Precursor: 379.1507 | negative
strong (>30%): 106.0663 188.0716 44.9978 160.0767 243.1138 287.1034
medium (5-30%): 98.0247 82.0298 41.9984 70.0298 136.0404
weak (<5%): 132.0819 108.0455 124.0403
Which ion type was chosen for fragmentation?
[M+HCOO]-
From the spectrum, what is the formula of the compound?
C17H22N2O5
Characteristic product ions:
41.9984 = cyanate
Which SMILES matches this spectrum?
CCOC(=O)CCC(=O)NCC1CN(c2ccc(C)cc2)C(=O)O1
Instrument:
Orbitrap ID-X, MSn scans merged into one pseudo-MS2
Which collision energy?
merged NCE 15/20/40/60
